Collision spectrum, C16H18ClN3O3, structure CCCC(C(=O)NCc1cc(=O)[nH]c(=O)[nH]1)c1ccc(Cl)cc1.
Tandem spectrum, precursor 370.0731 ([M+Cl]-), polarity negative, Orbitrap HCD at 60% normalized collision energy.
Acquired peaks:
166.0252;5.5 (C6H4N3O3-), 140.0460;100.0 (C5H6N3O2-), 123.0195;11.6 (C5H3N2O2-), 111.0195;9.8 (C4H3N2O2-), 97.0402;46.1 (C4H5N2O-), 41.9981;32.8 (CNO-)
